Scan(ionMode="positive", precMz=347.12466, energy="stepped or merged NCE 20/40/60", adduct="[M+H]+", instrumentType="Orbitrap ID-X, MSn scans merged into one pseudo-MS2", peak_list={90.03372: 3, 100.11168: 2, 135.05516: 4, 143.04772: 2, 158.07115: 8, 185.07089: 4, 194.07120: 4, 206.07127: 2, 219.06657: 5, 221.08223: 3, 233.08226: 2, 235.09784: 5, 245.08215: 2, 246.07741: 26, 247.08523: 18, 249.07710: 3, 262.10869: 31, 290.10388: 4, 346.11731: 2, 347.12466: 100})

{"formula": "C18H14N6O2", "smiles": "Cn1c(=O)c2nc(-c3ccccn3)c(-c3ccccn3)nc2n(C)c1=O"}
